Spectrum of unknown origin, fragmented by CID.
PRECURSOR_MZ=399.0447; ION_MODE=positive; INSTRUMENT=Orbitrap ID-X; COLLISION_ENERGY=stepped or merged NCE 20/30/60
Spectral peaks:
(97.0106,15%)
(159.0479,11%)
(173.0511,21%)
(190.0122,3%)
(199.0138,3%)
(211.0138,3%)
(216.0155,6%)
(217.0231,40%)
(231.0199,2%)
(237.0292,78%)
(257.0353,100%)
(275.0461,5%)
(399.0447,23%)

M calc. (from [M+H]+): 399.0447 - 1.0073 = 398.0374 Da
Even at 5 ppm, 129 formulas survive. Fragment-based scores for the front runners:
C18H17F2O2PS2 -0.4 ppm, 100%
C19H11FN2O5S +0.4 ppm, 100%
C17H13F3N2O2S2 +0.9 ppm, 100%
Coverage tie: C17H13F3N2O2S2 and C18H17F2O2PS2. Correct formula C17H13F3N2O2S2, mass error +0.9 ppm, RDBE 11.
Product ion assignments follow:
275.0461 C11H10F3N2OS+, loss of C6H4OS
257.0353 C11H8F3N2S+, loss of C6H6O2S
237.0292 C11H7F2N2S+, loss of C6H7FO2S
217.0231 C11H6FN2S+, loss of C6H8F2O2S
211.0138 C9H5F2N2S+, loss of C8H9FO2S
199.0138 C8H5F2N2S+, loss of C9H9FO2S
97.0106 C5H5S+, loss of C12H9F3N2O2S
Putative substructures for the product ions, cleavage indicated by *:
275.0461 *OC1CN(c2nc3c(C(F)(F)F)cccc3s2)C1
257.0353 *C1CN(c2nc3c(C(F)(F)F)cccc3s2)C1
97.0106 *Cc1cccs1
Hence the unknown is O=C(Cc1cccs1)OC1CN(c2nc3c(C(F)(F)F)cccc3s2)C1, corresponding to C17H13F3N2O2S2.
